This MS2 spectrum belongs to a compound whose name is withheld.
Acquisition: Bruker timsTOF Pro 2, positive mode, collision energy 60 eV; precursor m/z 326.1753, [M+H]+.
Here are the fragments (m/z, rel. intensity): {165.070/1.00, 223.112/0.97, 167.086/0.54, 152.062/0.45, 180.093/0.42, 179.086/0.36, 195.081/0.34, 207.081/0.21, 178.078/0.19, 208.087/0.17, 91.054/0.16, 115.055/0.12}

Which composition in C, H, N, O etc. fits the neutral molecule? C20H23NO3
Elucidated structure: CC1Cc2cc(-c3ccc(CNC(=O)C(C)(C)O)cc3)ccc2O1
